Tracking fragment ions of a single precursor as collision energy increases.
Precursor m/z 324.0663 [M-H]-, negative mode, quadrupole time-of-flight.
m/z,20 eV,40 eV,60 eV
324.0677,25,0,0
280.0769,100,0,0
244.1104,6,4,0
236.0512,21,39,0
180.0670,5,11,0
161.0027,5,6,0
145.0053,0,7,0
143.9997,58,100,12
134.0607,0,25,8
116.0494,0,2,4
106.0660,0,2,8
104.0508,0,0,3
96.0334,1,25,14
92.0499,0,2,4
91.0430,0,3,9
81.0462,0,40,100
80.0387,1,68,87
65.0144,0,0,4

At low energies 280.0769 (C12H14N3O3S-) dominates the spectrum; 81.0462 (C4H5N2-) does so at high energies.
Q: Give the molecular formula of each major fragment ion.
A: 280.0769 C12H14N3O3S-, 236.0512 C10H10N3O2S-, 180.0670 C9H10NO3-, 143.9997 C4H4N2O2S-, 134.0607 C8H8NO-, 81.0462 C4H5N2-, 80.0387 C4H4N2-
Q: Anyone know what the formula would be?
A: C13H15N3O5S
Q: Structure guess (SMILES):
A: O=S(=O)(c1cn[nH]c1C)N(CCO)c1ccccc1C(=O)O
